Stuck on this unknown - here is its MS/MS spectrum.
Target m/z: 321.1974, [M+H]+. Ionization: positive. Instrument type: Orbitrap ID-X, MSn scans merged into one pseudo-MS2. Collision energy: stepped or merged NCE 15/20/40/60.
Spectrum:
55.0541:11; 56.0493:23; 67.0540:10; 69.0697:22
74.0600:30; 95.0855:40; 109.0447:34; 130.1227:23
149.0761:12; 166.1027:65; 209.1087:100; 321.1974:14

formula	C18H25FN2O2
smiles	CC1(C)CC(NC(=O)NCC2(c3ccc(F)cc3)CC2)CCO1
